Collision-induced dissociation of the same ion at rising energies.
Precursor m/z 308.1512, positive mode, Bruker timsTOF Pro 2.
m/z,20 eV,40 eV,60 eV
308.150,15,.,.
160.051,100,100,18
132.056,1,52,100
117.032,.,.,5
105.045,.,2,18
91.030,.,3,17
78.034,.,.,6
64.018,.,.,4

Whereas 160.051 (C8H6N3O+) is the most intense fragment under gentle conditions, 132.056 (C7H6N3+) prevails under harsh ones.
adduct	[M+H]+
fragments	160.051 C8H6N3O+, 132.056 C7H6N3+, 105.045 C6H5N2+
formula	C17H17N5O
name	N-cyclopropyl-3-methyl-N-[(pyridin-2-yl)methyl]-3H-imidazo[4,5-b]pyridine-6-carboxamide
smiles	Cn1cnc2cc(C(=O)N(Cc3ccccn3)C3CC3)cnc21
